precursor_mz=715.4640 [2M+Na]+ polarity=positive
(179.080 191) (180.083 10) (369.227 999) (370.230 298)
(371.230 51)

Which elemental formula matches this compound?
C19H30N4O2
What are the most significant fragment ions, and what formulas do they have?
369.227 C19H30N4NaO2+, 179.080 C7H12N2NaO2+
Total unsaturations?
7
Structure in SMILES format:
CC(C)C(=O)NCCNC(=O)N1CCC(N(C)c2ccccc2)CC1
Which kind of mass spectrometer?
Bruker timsTOF Pro 2
CE:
40 eV
CCS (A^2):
278.1
